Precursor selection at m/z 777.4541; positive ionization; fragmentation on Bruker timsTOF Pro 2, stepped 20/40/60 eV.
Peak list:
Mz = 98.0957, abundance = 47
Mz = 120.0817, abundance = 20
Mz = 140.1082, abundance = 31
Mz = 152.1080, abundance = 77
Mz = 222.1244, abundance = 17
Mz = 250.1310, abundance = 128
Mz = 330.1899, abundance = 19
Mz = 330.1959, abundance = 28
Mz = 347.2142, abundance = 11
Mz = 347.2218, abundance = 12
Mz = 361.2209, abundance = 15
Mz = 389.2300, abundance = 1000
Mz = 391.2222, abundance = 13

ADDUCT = [2M+H]+
FORMULA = C19H28N6O3
SMILES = C1(NC(C)=O)(c2noc(C3CCc4nnn(CCOC)c4C3)n2)CCCCC1
